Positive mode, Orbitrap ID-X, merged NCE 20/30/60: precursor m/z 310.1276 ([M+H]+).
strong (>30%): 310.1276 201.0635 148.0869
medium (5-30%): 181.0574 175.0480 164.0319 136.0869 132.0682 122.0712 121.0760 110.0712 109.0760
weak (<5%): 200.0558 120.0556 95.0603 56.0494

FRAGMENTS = 201.0635 C9H8F3N2+, 148.0869 C8H10N3+, 110.0712 C5H8N3+
FORMULA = C14H14F3N5
RDBE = 9
SMILES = Cc1cc(NC2CN(c3cc(C(F)(F)F)ccn3)C2)ncn1
